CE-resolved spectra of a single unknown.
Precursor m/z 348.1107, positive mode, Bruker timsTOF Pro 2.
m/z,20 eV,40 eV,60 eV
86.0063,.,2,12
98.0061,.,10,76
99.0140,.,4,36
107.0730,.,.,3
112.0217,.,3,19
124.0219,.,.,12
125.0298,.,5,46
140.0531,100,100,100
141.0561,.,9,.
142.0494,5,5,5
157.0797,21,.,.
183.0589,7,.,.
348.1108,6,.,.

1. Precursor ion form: [M+H]+
2. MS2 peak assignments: 157.0797 C7H13N2S+; 140.0531 C7H10NS+; 124.0219 C6H6NS+; 112.0217 C5H6NS+; 86.0063 C3H4NS+
3. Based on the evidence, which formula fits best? C13H16F3N5OS
4. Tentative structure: CCC(C)(NC(=O)Nc1cnn(CC(F)(F)F)c1)c1nccs1
